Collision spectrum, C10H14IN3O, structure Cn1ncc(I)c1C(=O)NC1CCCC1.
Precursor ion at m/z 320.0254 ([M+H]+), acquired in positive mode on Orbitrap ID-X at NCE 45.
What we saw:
> 69.0695 20
> 81.0443 7
> 82.0521 100
> 208.9568 77
> 234.9362 32
> 251.9623 10
